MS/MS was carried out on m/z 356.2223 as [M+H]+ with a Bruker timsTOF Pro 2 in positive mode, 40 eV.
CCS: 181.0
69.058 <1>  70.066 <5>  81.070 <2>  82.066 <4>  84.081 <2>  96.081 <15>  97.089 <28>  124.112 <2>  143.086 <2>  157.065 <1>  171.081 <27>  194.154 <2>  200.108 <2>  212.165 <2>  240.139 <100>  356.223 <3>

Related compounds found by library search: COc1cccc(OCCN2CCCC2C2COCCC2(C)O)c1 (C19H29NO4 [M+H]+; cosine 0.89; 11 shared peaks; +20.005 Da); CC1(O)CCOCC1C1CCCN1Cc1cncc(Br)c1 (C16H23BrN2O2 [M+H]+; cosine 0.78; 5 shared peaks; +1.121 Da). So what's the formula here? C22H29NO3. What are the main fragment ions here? 240.139 C16H18NO+; 171.081 C12H11O+; 97.089 C6H11N+; 96.081 C6H10N+; 82.066 C5H8N+; 70.066 C4H8N+. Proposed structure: CC1(O)CCOCC1C1CCCN1CCOc1cccc2ccccc12.
